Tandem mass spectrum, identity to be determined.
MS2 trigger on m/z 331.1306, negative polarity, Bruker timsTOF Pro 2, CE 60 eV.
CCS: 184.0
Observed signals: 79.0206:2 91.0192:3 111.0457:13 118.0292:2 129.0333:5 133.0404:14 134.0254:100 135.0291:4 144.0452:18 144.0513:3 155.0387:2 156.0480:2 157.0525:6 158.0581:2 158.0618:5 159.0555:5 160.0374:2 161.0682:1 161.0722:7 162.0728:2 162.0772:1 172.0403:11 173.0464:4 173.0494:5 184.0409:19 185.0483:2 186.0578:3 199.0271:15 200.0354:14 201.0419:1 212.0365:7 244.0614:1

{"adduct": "[M-H]-", "formula": "C17H20N2O5", "smiles": "CCNC(=O)COc1cccc(NC(=O)c2ccc(COC)o2)c1"}
